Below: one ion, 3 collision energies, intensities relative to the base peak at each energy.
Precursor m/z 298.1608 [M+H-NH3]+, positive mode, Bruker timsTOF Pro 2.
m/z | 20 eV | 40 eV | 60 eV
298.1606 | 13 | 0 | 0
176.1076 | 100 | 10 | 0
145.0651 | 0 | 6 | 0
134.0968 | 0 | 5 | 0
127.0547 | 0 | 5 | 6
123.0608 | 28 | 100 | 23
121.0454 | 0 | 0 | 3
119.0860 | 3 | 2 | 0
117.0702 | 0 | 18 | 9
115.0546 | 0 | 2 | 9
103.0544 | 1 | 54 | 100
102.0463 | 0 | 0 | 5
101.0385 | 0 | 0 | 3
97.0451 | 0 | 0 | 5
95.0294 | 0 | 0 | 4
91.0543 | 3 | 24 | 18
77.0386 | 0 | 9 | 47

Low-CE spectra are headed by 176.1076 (C11H14NO+); high-CE spectra are headed by 103.0544 (C8H7+).
Fragments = 176.1076 C11H14NO+; 123.0608 C8H8F+; 117.0702 C9H9+; 103.0544 C8H7+; 91.0543 C7H7+; 77.0386 C6H5+
Formula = C19H23FN2O
Smiles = CC(c1ccc(F)cc1)N(C)C(=O)CCC(N)c1ccccc1
